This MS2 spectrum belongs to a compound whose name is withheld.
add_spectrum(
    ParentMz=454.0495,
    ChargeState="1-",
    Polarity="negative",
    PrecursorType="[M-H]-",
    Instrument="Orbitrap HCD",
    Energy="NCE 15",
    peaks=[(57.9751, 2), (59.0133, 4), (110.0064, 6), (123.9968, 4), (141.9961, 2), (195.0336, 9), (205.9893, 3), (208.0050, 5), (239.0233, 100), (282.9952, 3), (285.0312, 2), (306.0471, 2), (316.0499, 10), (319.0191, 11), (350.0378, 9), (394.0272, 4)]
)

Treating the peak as [M-H]- leaves a neutral of 454.0495 + 1.0073 = 455.0568 Da.
Note: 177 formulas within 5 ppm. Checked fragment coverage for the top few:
C19H14ClN7O3S +0.1 ppm, 100%
C16H17N5O7S2 -0.4 ppm, 100%
C18H14N7O4PS +0.5 ppm, 100%
C10H15F5N7O4PS +0.8 ppm, 100%
C19H13F4N3O4S +1.1 ppm, 100%
Fragment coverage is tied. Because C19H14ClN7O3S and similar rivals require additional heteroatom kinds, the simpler C16H17N5O7S2 is chosen (-0.4 ppm; RDBE 11).
What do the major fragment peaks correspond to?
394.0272 C14H12N5O5S2-, loss of acetic acid (C2H4O2)
123.9968 C4H2N3S-, loss of C12H14N2O7S
110.0064 C5H4NS-, loss of C11H12N4O7S
59.0133 C2H3O2-, loss of C14H13N5O5S2; acetate or sugar cross-ring ion
Natural-product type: Amino acids and Peptides > β-lactams
Compound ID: cefotaxime; molecular formula C16H17N5O7S2; SMILES CON=C(C(=O)NC1C(=O)N2C(C(=O)O)=C(COC(C)=O)CSC12)c1csc(N)n1
